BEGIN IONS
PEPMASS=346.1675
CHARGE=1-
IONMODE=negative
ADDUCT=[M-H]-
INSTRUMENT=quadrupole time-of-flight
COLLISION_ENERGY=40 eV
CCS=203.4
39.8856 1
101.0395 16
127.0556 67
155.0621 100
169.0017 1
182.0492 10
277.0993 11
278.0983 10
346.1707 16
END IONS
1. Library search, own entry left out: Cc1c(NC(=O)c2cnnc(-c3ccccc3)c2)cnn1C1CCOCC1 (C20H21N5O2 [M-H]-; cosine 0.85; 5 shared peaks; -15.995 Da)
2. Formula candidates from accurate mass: C20H21N5O (+0.5 ppm), C17H30FNOS2 (-1.5 ppm), C12H25F4N5S (-5.5 ppm), C12H28ClF2N5S (+7.4 ppm); 39 CHNOPSFCl formulas within 10 ppm
3. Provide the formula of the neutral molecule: C20H21N5O
4. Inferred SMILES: Cc1c(NC(=O)c2cnnc(-c3ccccc3)c2)cnn1C1CCCC1
